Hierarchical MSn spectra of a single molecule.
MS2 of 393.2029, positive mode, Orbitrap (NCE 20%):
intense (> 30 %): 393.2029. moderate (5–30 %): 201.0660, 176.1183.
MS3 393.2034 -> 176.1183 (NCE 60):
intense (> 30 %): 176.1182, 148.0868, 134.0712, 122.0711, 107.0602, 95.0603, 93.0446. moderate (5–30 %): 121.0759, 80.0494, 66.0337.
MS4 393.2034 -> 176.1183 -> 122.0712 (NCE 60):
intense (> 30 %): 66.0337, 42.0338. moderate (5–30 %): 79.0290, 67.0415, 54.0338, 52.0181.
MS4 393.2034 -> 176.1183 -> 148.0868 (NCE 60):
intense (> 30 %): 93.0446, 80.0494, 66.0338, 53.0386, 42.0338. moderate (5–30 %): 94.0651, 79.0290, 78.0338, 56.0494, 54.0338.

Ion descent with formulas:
C21H25N6O2+ -(C11H11N3O2)-> C10H14N3+ -(C4H6)-> C6H8N3+
C21H25N6O2+ -(C11H11N3O2)-> C10H14N3+ -(C2H4)-> C8H10N3+
Adduct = [M+H]+
Formula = C21H24N6O2
Name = 4-(5-methyl-2-oxo-2,3-dihydro-1H-imidazol-1-yl)-N-[1-(6-methylpyridazin-3-yl)piperidin-3-yl]benzamide
Smiles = Cc1ccc(N2CCCC(NC(=O)c3ccc(-n4c(C)c[nH]c4=O)cc3)C2)nn1
